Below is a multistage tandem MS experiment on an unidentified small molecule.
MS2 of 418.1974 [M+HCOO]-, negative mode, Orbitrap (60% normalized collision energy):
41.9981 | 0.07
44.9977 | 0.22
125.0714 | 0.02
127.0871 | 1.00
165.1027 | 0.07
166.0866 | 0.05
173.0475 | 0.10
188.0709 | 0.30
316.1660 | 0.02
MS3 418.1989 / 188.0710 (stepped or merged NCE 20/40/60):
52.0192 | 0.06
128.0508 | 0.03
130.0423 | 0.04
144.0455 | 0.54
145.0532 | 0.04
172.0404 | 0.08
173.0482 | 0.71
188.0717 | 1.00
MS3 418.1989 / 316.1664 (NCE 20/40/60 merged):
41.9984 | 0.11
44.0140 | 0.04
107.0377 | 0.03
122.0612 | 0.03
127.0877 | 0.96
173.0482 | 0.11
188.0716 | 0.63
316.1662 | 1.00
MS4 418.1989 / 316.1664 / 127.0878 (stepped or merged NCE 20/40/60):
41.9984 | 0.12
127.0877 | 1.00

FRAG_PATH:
C21H28N3O6-, minus C10H18N2O4 gives C11H10NO2-
C21H28N3O6-, minus C4H6O3 gives C17H22N3O3-, minus C11H11NO2 gives C6H11N2O-
FORMULA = C20H27N3O4
SMILES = CCC(=O)N1CCCCC1C(=O)NC1CC(=O)N(c2cccc(OC)c2)C1
